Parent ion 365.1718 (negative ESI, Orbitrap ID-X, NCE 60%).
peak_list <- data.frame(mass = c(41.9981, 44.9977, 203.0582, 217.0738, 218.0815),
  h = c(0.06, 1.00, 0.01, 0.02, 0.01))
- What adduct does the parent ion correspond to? [M+HCOO]-
- Write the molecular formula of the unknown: C17H24N2O4
- List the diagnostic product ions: 41.9981 = cyanate
- Structural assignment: C=CCc1cc(C(=O)NCCCC(=O)NC)cc(OC)c1OC
